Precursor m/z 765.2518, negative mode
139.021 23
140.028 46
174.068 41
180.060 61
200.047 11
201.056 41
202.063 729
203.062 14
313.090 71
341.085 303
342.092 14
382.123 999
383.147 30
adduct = [2M-H]-
neutral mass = 383.1304
formula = C20H21N3O3S
groups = phenol, thioether, benzene ring
smiles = CCc1cc2c(CSc3nnc(C4CC4)n3CC=C)cc(=O)oc2cc1O
instrument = Bruker timsTOF Pro 2
collision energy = 60 eV
ccs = 255.3
